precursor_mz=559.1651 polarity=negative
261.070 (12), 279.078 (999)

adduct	[2M-H]-
formula	C13H13FN2O4
fragments	279.078 C13H12FN2O4-
rdbe	8
instrument	Bruker timsTOF Pro 2
collision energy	20 eV
ccs	222.4
